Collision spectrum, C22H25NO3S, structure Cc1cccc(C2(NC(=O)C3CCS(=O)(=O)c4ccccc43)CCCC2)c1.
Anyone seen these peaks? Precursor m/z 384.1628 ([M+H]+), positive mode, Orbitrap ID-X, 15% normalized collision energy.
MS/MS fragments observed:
strong: [159.1167 [C12H15+] / 209.0268 [C10H9O3S+] / 226.0533 [C10H12NO3S+]]
medium: [181.0320 [C9H9O2S+]]
